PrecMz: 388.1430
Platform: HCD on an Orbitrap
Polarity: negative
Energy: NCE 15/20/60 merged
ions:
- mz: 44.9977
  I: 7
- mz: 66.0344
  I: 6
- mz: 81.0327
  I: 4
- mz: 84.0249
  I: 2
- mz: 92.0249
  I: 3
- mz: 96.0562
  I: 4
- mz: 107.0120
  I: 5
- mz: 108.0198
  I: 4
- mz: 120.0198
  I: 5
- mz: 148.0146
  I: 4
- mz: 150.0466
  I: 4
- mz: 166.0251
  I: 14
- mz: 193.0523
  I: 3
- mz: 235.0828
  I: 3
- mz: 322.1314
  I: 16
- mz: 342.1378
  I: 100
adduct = [M+HCOO]-
neutral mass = 343.1456
formula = C14H19F2N5O3
fragments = 342.1378 C14H18F2N5O3-; 322.1314 C14H17FN5O3-; 120.0198 C5H2N3O-; 107.0120 C4HN3O-; 66.0344 C4H4N-
smiles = O=C(Cn1cc(NC(=O)N2CCC(F)(F)C2)cn1)N1CCOCC1
